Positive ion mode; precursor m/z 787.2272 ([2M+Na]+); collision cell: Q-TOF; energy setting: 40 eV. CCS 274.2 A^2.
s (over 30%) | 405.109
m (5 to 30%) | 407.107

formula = C20H19ClN4O2
